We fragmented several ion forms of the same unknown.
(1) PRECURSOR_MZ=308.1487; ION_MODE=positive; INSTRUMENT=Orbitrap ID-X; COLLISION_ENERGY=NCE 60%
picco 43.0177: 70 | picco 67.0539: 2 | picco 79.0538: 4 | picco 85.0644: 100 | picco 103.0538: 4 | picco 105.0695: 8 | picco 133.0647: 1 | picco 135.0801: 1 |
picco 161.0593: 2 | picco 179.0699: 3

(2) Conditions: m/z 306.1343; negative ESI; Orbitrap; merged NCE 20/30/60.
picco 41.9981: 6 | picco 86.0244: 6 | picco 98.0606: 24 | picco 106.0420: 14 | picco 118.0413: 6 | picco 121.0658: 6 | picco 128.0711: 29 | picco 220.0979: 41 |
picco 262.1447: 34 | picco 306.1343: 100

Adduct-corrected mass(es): 307.1414 from 308.1487 as [M+H]+, 307.1416 from 306.1343 as [M-H]-.
1. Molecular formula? C16H21NO5
2. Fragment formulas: from the [M+H]+ precursor, 105.0695 C8H9+, 103.0538 C8H7+, 85.0644 C5H9O+, 79.0538 C6H7+, 43.0177 C2H3O+
3. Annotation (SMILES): COc1cc(C(=O)O)ccc1CCNC(=O)C1(C)CCCO1
